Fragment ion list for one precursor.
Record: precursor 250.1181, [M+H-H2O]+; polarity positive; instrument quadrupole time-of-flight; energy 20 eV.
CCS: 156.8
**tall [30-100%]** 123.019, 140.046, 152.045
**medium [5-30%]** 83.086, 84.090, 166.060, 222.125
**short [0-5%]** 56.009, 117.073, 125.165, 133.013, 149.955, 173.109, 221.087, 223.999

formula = C12H17N3O4
smiles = CCC(CC)(CNC(=O)c1ccc(=O)[nH]n1)C(=O)O
